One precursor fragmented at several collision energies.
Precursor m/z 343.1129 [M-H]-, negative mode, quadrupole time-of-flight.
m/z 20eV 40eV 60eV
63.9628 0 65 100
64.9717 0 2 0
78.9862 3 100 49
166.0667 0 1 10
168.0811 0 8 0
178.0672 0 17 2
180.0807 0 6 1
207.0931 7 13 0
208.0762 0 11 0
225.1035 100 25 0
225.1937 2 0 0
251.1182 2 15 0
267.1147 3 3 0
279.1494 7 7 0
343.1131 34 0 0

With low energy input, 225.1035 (C14H13N2O-) is the prominent product ion; with high energy input, 63.9628 (O2S-) is.
Assigned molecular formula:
C18H20N2O3S
SMILES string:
O=C(CNc1ccccc1-c1ccccc1)NC1CCS(=O)(=O)C1
